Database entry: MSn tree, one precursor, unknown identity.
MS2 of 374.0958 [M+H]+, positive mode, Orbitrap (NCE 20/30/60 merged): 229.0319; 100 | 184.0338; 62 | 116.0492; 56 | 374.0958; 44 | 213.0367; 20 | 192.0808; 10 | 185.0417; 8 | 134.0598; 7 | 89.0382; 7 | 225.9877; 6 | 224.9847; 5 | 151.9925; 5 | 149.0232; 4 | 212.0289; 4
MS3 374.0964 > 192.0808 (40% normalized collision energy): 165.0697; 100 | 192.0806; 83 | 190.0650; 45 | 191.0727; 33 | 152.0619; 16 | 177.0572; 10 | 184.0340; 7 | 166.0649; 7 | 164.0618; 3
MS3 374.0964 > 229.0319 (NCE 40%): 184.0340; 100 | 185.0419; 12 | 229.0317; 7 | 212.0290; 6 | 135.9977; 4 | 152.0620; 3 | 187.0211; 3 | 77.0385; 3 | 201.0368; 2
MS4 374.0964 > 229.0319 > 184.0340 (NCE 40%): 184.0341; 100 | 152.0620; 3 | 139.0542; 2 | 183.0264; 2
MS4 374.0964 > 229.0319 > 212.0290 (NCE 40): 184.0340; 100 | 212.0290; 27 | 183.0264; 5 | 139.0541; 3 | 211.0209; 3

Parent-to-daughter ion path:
C21H16N3O2S+ -(C7H6N2O2S)-> C14H10N+
C21H16N3O2S+ -(C8H7N3)-> C13H9O2S+ -(CHO2)-> C12H8S+
C21H16N3O2S+ -(C8H7N3)-> C13H9O2S+ -(HO)-> C13H8OS+
1. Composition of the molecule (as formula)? C21H15N3O2S
2. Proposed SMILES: N#Cc1ccccc1CN1N=C(c2ccccc2)c2ccccc2S1(=O)=O
